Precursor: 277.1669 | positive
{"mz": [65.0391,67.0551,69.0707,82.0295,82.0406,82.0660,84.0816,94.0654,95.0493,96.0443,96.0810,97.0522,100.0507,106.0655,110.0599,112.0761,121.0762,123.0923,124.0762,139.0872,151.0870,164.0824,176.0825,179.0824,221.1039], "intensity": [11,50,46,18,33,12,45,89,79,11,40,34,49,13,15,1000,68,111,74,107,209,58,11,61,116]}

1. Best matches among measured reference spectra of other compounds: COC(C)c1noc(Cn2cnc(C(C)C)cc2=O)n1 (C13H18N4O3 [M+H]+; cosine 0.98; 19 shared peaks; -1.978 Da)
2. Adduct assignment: [M+H]+
3. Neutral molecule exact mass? 276.1586
4. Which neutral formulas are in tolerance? C12H25N2O3P (-2.4 ppm), C13H25ClN2O2 (-3.0 ppm), C14H20N4O2 (+3.6 ppm), C14H28OS2 (+5.3 ppm), C9H20F4N4O (+8.3 ppm); 10 CHNOPSFCl formulas within 10 ppm
5. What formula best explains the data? C14H20N4O2
6. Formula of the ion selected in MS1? C14H21N4O2+
7. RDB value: 7
8. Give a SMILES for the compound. CC(C)c1cc(=O)n(Cc2nc(C(C)(C)C)no2)cn1
9. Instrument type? Bruker timsTOF Pro 2
10. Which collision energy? 40 eV
11. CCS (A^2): 172.7
